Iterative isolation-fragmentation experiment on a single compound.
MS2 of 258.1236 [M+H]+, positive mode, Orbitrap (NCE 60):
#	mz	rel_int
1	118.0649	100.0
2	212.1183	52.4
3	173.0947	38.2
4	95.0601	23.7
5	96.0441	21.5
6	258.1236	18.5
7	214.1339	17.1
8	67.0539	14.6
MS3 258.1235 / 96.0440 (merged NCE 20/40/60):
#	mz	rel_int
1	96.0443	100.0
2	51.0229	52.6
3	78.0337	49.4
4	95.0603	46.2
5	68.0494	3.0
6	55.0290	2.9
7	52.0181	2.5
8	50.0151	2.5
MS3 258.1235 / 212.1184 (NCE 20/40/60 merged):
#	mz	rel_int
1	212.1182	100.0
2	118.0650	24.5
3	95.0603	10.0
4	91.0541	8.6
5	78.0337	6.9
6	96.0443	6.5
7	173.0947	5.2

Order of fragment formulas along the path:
C14H16N3O2+, minus CH2O2 gives C13H14N3+
1. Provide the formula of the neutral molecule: C14H15N3O2
2. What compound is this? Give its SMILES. Cc1cccc(-c2nnc3n2CC(C(=O)O)CC3)c1
